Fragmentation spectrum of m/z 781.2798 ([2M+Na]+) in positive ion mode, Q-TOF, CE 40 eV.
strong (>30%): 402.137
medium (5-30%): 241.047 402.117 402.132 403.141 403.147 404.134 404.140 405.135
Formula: C20H21N5OS
Precursor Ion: C40H42N10NaO2S2+
